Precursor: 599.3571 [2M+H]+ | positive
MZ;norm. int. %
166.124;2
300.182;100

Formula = C16H21N5O
Fragments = 300.182 C16H22N5O+
Rdbe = 9
Smiles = Cc1cncnc1-c1noc(C2CNCC23CCCCC3)n1
Instrument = Bruker timsTOF Pro 2
Collision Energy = 40 eV
Ccs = 242.9
